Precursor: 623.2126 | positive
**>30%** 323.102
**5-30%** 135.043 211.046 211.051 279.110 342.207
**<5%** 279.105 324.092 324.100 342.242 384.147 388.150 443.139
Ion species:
[2M+Na]+
Anyone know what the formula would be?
C16H16N2O4
Report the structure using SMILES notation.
CC(NC(=O)c1ccc(-c2cnco2)cc1)(C(=O)O)C1CC1
Instrument:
Bruker timsTOF Pro 2
CE:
40 eV
Collision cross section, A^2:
254.0
